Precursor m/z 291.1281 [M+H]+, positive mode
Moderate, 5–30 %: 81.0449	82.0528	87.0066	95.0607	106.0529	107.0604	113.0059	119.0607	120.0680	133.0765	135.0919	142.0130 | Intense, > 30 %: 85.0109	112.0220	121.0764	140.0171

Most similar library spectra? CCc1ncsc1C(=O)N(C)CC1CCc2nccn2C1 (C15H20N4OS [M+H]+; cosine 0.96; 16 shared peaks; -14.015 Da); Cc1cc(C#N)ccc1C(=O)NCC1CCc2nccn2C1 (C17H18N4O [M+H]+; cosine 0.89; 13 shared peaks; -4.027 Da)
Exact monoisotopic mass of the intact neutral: 290.1201
Anyone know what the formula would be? C14H18N4OS
Assign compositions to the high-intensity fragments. 140.0171 C6H6NOS+, 135.0919 C8H11N2+, 121.0764 C7H9N2+, 120.0680 C7H8N2+, 119.0607 C7H7N2+, 112.0220 C5H6NS+, 82.0528 C4H6N2+, 81.0449 C4H5N2+
Neutral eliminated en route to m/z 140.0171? C8H13N3
double_bond_equivalents: 8
What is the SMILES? CCc1ncsc1C(=O)NCC1CCc2nccn2C1
Compound: 4-ethyl-N-({5H,6H,7H,8H-imidazo[1,2-a]pyridin-6-yl}methyl)-1,3-thiazole-5-carboxamide
Instrument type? Bruker timsTOF Pro 2
Energy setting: 60 eV
Collision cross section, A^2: 169.7
